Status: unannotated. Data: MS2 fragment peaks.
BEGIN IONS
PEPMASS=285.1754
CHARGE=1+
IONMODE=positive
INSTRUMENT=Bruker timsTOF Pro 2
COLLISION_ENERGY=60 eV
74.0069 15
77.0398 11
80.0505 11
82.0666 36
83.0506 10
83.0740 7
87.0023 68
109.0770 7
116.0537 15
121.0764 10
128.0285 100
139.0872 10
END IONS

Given [M+H]+, one obtains M = 285.1754 - 1.0073 = 284.1681 Da.
10 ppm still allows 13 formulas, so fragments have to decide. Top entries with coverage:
C13H24N4OS +3.7 ppm, 100%
C12H26ClFN2O2 +5.1 ppm, 37%
C11H26FN2O3P +5.7 ppm, 62%
C10H22F2N4O3 +7.5 ppm, 39%
C15H25ClN2O +9.1 ppm, 67%
The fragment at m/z 87.0023 argues against C15H25ClN2O, since only C13H24N4OS gives a fit, namely C2H3N2S+.
Given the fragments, C13H24N4OS is the most plausible formula (+3.7 ppm; RDBE 4).
Diagnostic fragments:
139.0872 C7H11N2O+, loss of C6H14N2S
128.0285 C4H6N3S+, loss of C9H19NO
121.0764 C7H9N2+, loss of C6H16N2OS
87.0023 C2H3N2S+, loss of C11H22N2O
83.0506 C5H7O+, loss of C8H18N4S
82.0666 C5H8N+, loss of C8H17N3OS
80.0505 C5H6N+, loss of C8H19N3OS
Formula C13H24N4OS - structure Cc1nsc(N2CCC(CO)(NCC(C)C)CC2)n1.
Exact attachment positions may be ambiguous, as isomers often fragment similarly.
